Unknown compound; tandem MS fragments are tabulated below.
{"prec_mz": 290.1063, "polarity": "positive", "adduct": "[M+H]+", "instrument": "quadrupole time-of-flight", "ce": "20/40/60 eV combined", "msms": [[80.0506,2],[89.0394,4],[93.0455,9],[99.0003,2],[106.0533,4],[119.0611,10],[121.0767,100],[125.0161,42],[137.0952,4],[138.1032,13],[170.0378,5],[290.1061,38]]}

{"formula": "C15H16ClN3O", "name": "2-(4-chlorophenyl)-N-[(1S)-1-(3-methylpyrazin-2-yl)ethyl]acetamide", "smiles": "Cc1nccnc1C(C)NC(=O)Cc1ccc(Cl)cc1"}
